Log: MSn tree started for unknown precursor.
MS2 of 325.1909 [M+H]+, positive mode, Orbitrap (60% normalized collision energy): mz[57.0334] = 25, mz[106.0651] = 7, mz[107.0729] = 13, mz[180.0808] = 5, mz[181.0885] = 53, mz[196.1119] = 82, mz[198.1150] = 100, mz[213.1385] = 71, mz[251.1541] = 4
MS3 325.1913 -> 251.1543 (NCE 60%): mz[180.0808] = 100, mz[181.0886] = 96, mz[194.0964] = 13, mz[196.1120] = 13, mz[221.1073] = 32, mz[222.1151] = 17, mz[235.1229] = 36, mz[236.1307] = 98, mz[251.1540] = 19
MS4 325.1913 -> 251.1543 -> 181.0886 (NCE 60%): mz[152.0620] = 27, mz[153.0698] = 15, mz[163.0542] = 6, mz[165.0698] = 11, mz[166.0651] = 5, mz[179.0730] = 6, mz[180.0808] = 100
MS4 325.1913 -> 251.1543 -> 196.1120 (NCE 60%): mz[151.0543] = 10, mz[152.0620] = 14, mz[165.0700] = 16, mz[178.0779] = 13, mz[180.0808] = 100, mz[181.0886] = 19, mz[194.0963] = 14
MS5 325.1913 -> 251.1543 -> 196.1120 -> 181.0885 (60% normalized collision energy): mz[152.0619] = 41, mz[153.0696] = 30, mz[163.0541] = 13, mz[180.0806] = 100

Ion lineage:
C20H25N2O2+ -(C3H6O2)-> C17H19N2+ -(C3H5N)-> C14H14N+ -(CH3)-> C13H11N+
1. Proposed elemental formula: C20H24N2O2
2. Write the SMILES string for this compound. CCC(=O)Nc1ccc(-c2ccc(NC(=O)CC)c(C)c2)cc1C
